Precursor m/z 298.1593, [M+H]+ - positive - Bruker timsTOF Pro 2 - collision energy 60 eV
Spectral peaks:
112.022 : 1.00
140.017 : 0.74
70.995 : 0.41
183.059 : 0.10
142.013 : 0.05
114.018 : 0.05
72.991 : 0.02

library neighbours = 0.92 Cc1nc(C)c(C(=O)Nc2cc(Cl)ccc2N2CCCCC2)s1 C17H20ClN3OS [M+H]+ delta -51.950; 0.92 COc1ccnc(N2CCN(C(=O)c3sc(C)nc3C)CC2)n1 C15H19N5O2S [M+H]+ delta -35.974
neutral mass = 297.1511
formula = C14H23N3O2S
precursor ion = C14H24N3O2S+
fragments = 183.059 C8H11N2OS+; 140.017 C6H6NOS+; 112.022 C5H6NS+
smiles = Cc1nc(C)c(C(=O)NCCN2CCOC(C)(C)C2)s1
